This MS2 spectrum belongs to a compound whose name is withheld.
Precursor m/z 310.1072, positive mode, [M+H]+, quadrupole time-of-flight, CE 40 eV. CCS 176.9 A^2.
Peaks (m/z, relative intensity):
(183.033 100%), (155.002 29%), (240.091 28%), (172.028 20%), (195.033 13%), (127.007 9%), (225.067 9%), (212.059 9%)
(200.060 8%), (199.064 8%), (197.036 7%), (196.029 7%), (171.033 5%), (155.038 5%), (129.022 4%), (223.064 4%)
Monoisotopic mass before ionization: 309.0993
Which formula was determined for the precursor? C13H17ClN5O2+
Which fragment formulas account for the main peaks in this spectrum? 240.091 C11H15ClN3O+, 195.033 C9H8ClN2O+, 183.033 C8H8ClN2O+, 172.028 C6H7ClN3O+, 155.002 C6H4ClN2O+
Annotate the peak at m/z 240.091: C11H15ClN3O+
Loss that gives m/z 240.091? C2H2N2O
Formula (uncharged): C13H16ClN5O2
Total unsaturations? 8
Groups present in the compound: amide, aniline nitrogen, pyridine, aryl chloride
Putative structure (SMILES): CC(C)(NC(=O)c1cnc(NCC)c(Cl)c1)c1ncon1
